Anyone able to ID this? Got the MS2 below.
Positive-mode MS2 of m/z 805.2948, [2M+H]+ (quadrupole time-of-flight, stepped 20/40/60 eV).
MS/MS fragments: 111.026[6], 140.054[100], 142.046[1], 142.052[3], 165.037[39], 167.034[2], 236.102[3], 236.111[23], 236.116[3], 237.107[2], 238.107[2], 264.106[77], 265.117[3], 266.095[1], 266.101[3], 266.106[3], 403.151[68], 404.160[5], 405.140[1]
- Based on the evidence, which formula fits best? C21H26N2O2S2
- Tentative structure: CCCC(NC(=O)c1csc2c1CCCC2)C(=O)N1CCc2sccc2C1
